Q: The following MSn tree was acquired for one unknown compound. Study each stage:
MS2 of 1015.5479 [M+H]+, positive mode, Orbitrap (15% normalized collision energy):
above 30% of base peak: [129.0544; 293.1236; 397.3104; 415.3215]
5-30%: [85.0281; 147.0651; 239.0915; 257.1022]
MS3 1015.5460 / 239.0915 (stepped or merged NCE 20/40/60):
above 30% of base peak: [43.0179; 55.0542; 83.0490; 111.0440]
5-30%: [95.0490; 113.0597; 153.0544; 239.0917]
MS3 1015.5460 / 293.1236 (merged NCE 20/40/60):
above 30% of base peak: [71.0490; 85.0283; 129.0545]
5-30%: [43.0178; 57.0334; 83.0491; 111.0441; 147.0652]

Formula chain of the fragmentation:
C51H83O20+, minus C39H62O12 gives C12H21O8+
{"formula": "C51H82O20", "class": "Lipids and lipid-like molecules > Steroids and steroid derivatives", "np_class": "Terpenoids / Steroids / Spirostane steroids", "smiles": "C1C=C2CC(OC3OC(CO)C(OC4OC(C)C(OC5OC(C)C(O)C(O)C5O)C(O)C4O)C(O)C3OC3OC(C)C(O)C(O)C3O)CCC2(C)C2CCC3(C)C(CC4OC5(CCC(C)CO5)C(C)C43)C12", "name": "Formosanin C", "reported_from": "Paris polyphylla, Trachycarpus wagnerianus and others"}
